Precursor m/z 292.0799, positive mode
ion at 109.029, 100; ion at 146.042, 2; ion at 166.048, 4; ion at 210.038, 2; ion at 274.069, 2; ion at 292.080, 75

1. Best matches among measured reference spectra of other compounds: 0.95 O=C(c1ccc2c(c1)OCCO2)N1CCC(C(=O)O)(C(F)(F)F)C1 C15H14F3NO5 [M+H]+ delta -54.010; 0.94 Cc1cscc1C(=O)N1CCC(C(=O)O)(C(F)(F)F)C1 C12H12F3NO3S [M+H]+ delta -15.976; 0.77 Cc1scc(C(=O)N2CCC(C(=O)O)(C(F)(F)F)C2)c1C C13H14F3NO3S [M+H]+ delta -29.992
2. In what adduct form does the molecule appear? [M+H]+
3. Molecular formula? C12H12F3NO4
4. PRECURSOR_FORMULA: C12H13F3NO4+
5. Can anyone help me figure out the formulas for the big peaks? 166.048 C6H7F3NO+; 109.029 C6H5O2+
6. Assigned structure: C1N(C(=O)c2ccc(C)o2)CCC1(C(=O)O)C(F)(F)F
7. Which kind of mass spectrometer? Bruker timsTOF Pro 2
8. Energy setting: 20 eV
9. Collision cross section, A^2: 157.0
